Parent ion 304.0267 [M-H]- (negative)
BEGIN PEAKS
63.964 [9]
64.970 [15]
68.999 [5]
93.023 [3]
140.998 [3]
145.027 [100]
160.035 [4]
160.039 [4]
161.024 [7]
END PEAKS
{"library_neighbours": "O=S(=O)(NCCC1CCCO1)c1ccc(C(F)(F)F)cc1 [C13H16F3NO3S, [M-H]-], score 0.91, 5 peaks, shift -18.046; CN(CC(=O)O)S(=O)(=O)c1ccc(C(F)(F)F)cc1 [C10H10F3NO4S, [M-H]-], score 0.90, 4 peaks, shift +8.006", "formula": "C12H10F3NO3S", "precursor_ion": "C12H9F3NO3S-", "fragments": "145.027 C7H4F3-; 64.970 HO2S-; 63.964 O2S-", "groups": "sulfonamide, benzene ring, furan, trifluoromethyl", "smiles": "O=S(=O)(NCc1ccco1)c1ccccc1C(F)(F)F", "instrument": "Bruker timsTOF Pro 2", "collision_energy": "40 eV", "ccs": "157.5"}
